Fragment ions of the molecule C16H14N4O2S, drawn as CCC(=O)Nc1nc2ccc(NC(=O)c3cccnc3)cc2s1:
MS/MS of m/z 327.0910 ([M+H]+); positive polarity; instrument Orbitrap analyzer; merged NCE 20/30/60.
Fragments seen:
big peaks	271.065, 327.091
mid-size peaks	80.049, 106.029, 165.036, 167.027, 229.043, 254.038
